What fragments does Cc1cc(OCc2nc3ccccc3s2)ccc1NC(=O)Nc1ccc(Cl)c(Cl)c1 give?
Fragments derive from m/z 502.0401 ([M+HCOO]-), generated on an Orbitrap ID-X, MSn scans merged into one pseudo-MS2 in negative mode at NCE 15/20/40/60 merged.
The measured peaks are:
57.975 ... 0.15
121.053 ... 0.09
123.996 ... 0.04
134.007 ... 0.37
148.023 ... 0.11
159.973 ... 1.00
295.054 ... 0.27
308.012 ... 0.06
456.033 ... 0.35
